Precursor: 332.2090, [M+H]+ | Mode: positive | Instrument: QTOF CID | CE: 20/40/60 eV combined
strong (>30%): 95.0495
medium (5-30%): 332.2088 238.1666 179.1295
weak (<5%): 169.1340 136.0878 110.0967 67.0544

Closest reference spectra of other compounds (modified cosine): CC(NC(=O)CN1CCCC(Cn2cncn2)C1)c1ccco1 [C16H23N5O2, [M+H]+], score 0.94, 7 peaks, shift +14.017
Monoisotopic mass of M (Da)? 331.2008
Formula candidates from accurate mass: C14H26FN5O3 (-0.7 ppm), C9H27ClFN9O (+1.8 ppm), C17H25N5O2 (+2.7 ppm), C16H30ClN3O2 (-2.8 ppm); 16 CHNOPSFCl formulas within 10 ppm
Give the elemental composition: C17H25N5O2
Annotated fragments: 238.1666 C11H20N5O+, 179.1295 C9H15N4+, 110.0967 C7H12N+, 95.0495 C6H7O+
Q: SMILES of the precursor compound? Cc1ccc(CN(C)C(=O)CN2CCCC(Cn3cncn3)C2)o1
Compound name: N-methyl-N-[(5-methylfuran-2-yl)methyl]-2-{3-[(1H-1,2,4-triazol-1-yl)methyl]piperidin-1-yl}acetamide
